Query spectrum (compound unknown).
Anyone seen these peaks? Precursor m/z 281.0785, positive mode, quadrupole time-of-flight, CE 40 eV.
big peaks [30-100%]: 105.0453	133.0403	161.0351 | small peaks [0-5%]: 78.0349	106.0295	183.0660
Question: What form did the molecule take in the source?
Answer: [M+H]+
Question: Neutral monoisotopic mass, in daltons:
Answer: 280.0709
Question: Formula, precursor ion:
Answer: C13H9N6O2+
Question: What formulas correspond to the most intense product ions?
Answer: 133.0403 C7H5N2O+, 105.0453 C6H5N2+
Question: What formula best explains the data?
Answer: C13H8N6O2
Question: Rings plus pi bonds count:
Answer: 13
Question: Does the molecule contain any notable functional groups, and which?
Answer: benzene ring, imidazole
Question: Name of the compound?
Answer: 4-[3-(pyrazin-2-yl)-1,2,4-oxadiazol-5-yl]-2,3-dihydro-1H-1,3-benzodiazol-2-one
Question: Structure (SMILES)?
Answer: O=c1[nH]c2cccc(-c3nc(-c4cnccn4)no3)c2[nH]1
